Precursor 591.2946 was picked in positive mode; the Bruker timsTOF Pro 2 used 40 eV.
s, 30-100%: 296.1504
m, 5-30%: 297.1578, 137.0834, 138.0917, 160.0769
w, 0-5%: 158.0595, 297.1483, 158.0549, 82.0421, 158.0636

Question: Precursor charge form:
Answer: [2M+H]+
Question: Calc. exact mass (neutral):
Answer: 295.1433
Question: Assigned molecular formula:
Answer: C16H17N5O
Question: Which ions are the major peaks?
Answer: 296.1504 C16H18N5O+, 160.0769 C10H10NO+, 137.0834 C6H9N4+
Question: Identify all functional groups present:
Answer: tertiary amine, benzene ring
Question: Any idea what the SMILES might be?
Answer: Cc1nnc2n1CCN(Cc1coc(-c3ccccc3)n1)C2
